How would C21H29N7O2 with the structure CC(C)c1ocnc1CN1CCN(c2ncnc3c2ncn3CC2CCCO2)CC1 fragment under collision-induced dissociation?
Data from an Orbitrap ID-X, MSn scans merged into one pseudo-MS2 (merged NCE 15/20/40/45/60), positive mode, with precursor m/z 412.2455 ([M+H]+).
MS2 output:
strong (>30%): 162.077 [C7H8N5+] 246.135 [C12H16N5O+] 412.245 [C21H30N7O2+]
medium (5-30%): 43.018 [C2H3O+] 82.029 [C4H4NO+] 124.076 [C7H10NO+]
weak (<5%): 96.044 [C5H6NO+]
